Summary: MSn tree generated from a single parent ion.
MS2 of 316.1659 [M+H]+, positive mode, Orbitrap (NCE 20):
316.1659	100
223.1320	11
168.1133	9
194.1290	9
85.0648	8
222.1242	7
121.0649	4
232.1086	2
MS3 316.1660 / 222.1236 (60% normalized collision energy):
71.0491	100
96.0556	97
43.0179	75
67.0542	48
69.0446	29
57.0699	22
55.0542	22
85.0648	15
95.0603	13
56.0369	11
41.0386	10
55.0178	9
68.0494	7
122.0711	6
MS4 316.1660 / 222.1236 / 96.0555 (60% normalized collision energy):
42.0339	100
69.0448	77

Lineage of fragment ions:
C17H22N3O3+, minus C6H6O gives C11H16N3O2+, minus C7H10O2 gives C4H6N3+
Formula	C17H21N3O3
Smiles	CC(Oc1ccccc1)C(=O)Nc1cnn(CC2CCCO2)c1
